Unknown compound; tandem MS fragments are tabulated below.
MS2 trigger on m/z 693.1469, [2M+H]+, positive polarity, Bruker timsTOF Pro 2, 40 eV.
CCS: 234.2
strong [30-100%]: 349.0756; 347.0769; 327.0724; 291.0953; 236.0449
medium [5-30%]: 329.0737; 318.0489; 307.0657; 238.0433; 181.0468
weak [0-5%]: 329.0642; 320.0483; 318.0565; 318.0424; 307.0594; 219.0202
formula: C15H14ClF3N2O2
smiles: O=C1CC(C(=O)NC2(c3cc(C(F)(F)F)ccc3Cl)CC2)CN1
name: N-{1-[2-chloro-5-(trifluoromethyl)phenyl]cyclopropyl}-5-oxopyrrolidine-3-carboxamide
